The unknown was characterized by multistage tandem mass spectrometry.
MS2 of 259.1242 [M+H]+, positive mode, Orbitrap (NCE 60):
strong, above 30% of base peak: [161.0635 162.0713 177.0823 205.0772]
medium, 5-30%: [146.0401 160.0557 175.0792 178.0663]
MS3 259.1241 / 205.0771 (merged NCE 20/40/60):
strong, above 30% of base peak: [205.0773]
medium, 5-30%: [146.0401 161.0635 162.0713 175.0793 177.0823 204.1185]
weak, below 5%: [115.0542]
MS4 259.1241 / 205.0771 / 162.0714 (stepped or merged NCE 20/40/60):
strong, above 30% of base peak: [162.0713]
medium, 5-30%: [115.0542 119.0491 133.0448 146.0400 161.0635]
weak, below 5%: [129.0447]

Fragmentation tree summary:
C15H16FN2O+, minus C4H6 gives C11H10FN2O+, minus CHNO gives C10H9FN+
FORMULA	C15H15FN2O
SMILES	Cc1cc(C(=O)NCC2CC2)c2ccc(F)cc2n1
